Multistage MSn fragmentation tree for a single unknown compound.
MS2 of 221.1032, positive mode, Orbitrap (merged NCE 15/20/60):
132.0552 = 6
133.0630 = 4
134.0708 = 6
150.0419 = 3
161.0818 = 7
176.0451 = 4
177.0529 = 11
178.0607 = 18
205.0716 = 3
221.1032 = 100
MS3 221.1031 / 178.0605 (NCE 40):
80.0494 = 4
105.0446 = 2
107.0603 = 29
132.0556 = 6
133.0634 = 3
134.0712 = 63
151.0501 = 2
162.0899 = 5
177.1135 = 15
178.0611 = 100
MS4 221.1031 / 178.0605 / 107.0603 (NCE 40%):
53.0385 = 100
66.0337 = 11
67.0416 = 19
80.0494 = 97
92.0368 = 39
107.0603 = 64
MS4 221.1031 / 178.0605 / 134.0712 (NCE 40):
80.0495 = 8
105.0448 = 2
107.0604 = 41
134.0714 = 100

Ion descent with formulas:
C10H13N4O2+, minus C2H5N gives C8H8N3O2+, minus CO2 gives C7H8N3+
Adduct	[M+H]+
Formula	C10H12N4O2
Name	4-(dimethylamino)-7-methyl-7H-pyrrolo[2,3-d]pyrimidine-6-carboxylic acid
Smiles	N(C)(C)c1ncnc2c1cc(C(=O)O)n2C
